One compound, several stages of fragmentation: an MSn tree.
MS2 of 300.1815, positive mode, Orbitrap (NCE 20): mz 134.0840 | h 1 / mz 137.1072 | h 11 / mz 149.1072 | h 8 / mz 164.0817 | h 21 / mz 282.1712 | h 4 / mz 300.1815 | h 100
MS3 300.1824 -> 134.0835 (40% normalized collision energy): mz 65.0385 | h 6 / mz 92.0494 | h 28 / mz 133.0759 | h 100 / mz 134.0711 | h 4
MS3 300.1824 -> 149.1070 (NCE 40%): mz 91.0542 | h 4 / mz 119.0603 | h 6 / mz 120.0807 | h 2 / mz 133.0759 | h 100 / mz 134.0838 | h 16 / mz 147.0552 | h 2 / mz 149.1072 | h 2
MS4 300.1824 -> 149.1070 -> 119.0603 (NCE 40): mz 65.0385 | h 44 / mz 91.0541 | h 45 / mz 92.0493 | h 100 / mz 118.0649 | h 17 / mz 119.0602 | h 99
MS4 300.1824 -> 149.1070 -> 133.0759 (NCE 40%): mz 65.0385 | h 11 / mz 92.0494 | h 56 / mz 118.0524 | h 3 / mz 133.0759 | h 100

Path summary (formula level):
C16H22N5O+ -(C8H12N3O)-> C8H10N2+
C16H22N5O+ -(C7H9N3O)-> C9H13N2+ -(C2H6)-> C7H7N2+
C16H22N5O+ -(C7H9N3O)-> C9H13N2+ -(CH4)-> C8H9N2+
- State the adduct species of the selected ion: [M+H]+
- what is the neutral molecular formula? C16H21N5O
- Suggested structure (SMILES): Cc1nc2n(n1)CC(C(=O)Nc1ccccc1N(C)C)CC2
